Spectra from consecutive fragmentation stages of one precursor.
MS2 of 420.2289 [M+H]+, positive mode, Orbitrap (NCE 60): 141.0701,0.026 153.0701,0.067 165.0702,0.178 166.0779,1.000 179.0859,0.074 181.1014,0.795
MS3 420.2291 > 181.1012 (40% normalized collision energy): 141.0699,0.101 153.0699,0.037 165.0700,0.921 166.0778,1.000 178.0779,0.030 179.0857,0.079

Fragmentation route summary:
C25H30N3O3+ -(C11H17N3O3)-> C14H13+
Q: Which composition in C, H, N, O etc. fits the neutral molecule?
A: C25H29N3O3
Q: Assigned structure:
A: COc1nc(OCc2cccc(-c3ccccc3)c2C)ccc1CNCCNC(C)=O
